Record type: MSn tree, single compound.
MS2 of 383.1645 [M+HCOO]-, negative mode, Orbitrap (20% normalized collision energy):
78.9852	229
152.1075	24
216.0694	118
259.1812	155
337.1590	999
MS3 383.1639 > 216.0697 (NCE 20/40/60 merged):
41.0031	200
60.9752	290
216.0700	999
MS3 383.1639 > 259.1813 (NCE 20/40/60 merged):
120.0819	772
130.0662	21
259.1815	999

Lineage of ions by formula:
C18H27N2O5S- -(C9H13NO2)-> C9H14NO3S-
C18H27N2O5S- -(C2H4O4S)-> C16H23N2O-
Composition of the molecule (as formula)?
C17H26N2O3S
Structural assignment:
S(C)(=O)(=O)N(CC(=O)Nc1cc(C)ccc1C)C1CCCCC1
